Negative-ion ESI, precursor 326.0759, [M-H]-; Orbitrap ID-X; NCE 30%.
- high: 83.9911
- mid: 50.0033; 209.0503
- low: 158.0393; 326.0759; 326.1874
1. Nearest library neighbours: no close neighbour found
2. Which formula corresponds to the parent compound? C12H17N5O2S2
3. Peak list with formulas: 209.0503 C8H9N4OS-, 158.0393 C5H8N3OS-, 83.9911 C3H2NS-
4. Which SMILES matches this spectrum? COCCc1nsc(NC(C)CNC(=O)c2ccsn2)n1
